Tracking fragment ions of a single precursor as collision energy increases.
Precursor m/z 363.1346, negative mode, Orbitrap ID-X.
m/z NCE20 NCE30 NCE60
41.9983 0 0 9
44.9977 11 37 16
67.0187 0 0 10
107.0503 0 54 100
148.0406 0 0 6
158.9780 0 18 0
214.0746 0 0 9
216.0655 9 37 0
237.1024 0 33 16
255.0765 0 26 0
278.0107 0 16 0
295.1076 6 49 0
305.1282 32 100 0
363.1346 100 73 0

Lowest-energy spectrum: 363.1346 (C21H19N2O4-) on top. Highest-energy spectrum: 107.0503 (C7H7O-) on top.
1. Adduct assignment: [M-H]-
2. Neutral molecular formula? C21H20N2O4
3. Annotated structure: Cc1ccc(OCC(=O)Nc2ccc(NC(=O)c3ccco3)c(C)c2)cc1
